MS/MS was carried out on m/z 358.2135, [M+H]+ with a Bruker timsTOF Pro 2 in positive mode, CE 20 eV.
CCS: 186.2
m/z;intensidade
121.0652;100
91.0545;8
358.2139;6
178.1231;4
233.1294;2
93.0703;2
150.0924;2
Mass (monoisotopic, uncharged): 357.2052
Based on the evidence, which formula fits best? C20H27N3O3
Indicative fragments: 91.0545 = benzyl/tropylium
In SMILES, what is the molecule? CCc1noc(CC)c1CNC(=O)N(Cc1ccccc1OC)C1CC1
